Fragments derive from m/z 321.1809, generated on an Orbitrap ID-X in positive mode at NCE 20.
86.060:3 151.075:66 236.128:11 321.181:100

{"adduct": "[M+H]+", "neutral_mass": "320.1736", "formula": "C17H24N2O4", "precursor_ion": "C17H25N2O4+", "rdbe": "7", "smiles": "COc1cc(CN2CCOC(C(=O)NC3CC3)C2)cc(OC)c1"}
